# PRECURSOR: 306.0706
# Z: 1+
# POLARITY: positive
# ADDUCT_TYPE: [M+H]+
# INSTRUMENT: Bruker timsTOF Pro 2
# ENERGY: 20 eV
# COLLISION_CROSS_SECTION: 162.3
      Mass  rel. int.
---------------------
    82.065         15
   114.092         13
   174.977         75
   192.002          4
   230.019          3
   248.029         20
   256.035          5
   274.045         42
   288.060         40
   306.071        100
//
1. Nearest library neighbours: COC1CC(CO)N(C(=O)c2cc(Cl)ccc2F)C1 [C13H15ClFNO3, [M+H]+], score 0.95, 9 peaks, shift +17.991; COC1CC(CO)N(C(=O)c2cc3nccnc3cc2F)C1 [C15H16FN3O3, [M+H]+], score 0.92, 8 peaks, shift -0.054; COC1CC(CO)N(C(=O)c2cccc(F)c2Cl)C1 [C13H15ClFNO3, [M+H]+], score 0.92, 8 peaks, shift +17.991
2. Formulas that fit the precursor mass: C14H12FN3O2S (-0.3 ppm), C13H14ClF2NO3 (+1.0 ppm), C15H16NO2PS (-2.0 ppm), C10H15ClF3NO4 (-2.8 ppm), C14H9F2N3O3 (+7.0 ppm); 57 CHNOPSFCl formulas within 10 ppm
3. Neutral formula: C13H14ClF2NO3
4. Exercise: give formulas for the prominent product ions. 288.060 C13H13ClF2NO2+, 274.045 C12H11ClF2NO2+, 256.035 C12H9ClF2NO+, 248.029 C10H9ClF2NO2+, 192.002 C7H5ClF2NO+, 174.977 C7H2ClF2O+, 114.092 C6H12NO+, 82.065 C5H8N+
5. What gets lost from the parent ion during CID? H2O (water) to 288.060, CH4O (methanol) to 274.045
6. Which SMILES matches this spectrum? COC1CC(CO)N(C(=O)c2cc(F)c(Cl)cc2F)C1
